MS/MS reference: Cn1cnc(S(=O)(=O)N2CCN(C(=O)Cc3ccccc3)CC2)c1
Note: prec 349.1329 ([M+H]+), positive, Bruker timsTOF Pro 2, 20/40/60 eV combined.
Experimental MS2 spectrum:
231.0918 (1.000);
349.1332 (0.956) C16H21N4O3S+;
91.0545 (0.916) C7H7+;
83.0606 (0.452) C4H7N2+;
85.0762 (0.123) C4H9N2+;
233.0888 (0.068);
149.0388 (0.039);
147.0227 (0.036)
Collision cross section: 167.9
